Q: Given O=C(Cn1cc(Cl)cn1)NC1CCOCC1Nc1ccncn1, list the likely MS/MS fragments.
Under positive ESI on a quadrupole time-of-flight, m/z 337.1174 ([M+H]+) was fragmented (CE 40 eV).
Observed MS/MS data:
83.0496	78	C5H7O+
96.0561	83	C4H6N3+
108.0561	43	C5H6N3+
115.0063	81	C4H4ClN2+
148.0880	82
160.0881	59
178.0989	100
205.1097	37
Ion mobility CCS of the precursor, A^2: 179.4
